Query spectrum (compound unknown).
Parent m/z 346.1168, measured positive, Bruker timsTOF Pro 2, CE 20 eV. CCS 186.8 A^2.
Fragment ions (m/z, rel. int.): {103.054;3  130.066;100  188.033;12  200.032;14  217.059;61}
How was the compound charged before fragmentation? [M+H]+. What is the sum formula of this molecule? C18H14F3N3O. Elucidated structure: CC(NCc1nc2cc(C(F)(F)F)ccc2o1)c1ccc(C#N)cc1. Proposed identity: 4-[1-({[5-(trifluoromethyl)-1,3-benzoxazol-2-yl]methyl}amino)ethyl]benzonitrile.
